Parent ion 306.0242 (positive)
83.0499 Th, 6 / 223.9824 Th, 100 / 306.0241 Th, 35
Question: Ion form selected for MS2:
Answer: [M+H]+
Question: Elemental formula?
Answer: C13H12BrN3O
Question: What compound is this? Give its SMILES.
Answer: CC1CC1C(=O)Nc1ccc2cc(Br)cnc2n1
Question: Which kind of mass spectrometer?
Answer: Bruker timsTOF Pro 2
Question: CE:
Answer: 20 eV
Question: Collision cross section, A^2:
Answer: 160.7
